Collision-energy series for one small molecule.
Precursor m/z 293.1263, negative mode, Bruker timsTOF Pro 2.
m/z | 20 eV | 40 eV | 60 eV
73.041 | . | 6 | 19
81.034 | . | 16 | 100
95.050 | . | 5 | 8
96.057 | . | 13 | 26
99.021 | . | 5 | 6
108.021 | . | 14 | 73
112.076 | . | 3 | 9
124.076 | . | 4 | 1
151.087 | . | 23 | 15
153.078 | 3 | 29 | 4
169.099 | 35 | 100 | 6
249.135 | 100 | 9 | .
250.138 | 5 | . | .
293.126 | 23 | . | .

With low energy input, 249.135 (C12H17N4O2-) is the prominent product ion; with high energy input, 81.034 (C5H5O-) is.
adduct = [M-H]-
fragments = 249.135 C12H17N4O2-, 169.099 C8H13N2O2-, 153.078 C6H9N4O-, 151.087 C8H11N2O-, 108.021 C4H2N3O-, 96.057 C4H6N3-, 81.034 C5H5O-, 73.041 C2H5N2O-
formula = C13H18N4O4
smiles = O=C(O)Cn1ccc(NC(=O)CN2CCCCCC2=O)n1
